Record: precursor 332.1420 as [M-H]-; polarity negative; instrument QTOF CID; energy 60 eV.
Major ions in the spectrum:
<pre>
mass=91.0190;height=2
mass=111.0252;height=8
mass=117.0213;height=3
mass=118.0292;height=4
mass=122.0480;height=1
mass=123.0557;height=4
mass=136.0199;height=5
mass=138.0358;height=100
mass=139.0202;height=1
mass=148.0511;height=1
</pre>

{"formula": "C17H20FN3O3", "groups": "amide, benzene ring, aryl fluoride", "smiles": "Cc1nc(C(=O)NCc2ccc(OC(C)C)c(F)c2)c(=O)[nH]c1C"}
